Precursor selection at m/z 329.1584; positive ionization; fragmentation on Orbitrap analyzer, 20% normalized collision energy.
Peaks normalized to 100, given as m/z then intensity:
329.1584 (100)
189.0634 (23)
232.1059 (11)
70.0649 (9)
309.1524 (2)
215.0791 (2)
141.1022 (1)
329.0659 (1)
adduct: [M+H]+
formula: C15H19F3N4O
smiles: O=C1NCCCC1N1CCN(c2ccc(C(F)(F)F)cn2)CC1
